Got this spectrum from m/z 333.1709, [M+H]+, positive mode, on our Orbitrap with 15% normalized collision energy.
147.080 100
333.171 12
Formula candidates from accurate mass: C20H20N4O (-0.3 ppm), C12H22ClFN8 (-1.1 ppm), C12H24N6O3S (+1.7 ppm); 23 CHNOPSFCl formulas within 5 ppm
Molecular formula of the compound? C20H20N4O
Write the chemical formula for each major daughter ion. 147.080 C10H11O+
Annotated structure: Cc1cc(C)c(C(=O)NCc2nccnc2-c2cccnc2)c(C)c1
What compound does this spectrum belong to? 2,4,6-trimethyl-N-{[3-(pyridin-3-yl)pyrazin-2-yl]methyl}benzamide
